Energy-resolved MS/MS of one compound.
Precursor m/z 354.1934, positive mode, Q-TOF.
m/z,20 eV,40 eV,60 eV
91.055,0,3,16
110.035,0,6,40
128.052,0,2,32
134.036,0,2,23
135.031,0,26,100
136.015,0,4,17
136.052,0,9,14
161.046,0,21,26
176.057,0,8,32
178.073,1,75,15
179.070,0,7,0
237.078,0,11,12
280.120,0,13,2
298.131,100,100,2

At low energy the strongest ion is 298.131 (C15H16N5O2+), but at high energy 135.031 (C5H3N4O+) outgrows it.
{"adduct": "[M+H]+", "formula": "C19H23N5O2", "smiles": "CC(C)(C)n1ncc2c(=O)[nH]c(N3CCOC(c4ccccc4)C3)nc21"}
